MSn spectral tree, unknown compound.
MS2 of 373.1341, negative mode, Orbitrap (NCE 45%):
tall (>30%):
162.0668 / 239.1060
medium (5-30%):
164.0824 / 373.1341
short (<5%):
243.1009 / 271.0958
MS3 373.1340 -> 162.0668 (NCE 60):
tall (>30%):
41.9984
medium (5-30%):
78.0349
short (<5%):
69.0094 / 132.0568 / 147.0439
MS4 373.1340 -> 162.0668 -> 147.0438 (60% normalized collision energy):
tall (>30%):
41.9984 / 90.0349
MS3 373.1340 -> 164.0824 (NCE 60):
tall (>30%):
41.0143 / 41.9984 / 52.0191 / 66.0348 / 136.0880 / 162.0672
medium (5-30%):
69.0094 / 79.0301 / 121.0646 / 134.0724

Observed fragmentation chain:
C18H21N4O3S- -(C10H13NO2S)-> C8H8N3O- -(CH3)-> C7H5N3O-
C18H21N4O3S- -(C10H11NO2S)-> C8H10N3O-
In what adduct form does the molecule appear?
[M-H]-
Chemical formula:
C18H22N4O3S
Putative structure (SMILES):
Cc1c(NC(=O)c2ccc(S(=O)(=O)N3CCCC3)cc2)n[nH]c1C1CC1
